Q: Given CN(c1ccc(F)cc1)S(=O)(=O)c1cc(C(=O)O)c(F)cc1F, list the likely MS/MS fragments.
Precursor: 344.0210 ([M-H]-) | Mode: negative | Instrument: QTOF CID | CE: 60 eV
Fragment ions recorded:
strong (>30%): 112.0131 124.0561
medium (5-30%): 92.0067 95.0306
weak (<5%): 122.0407
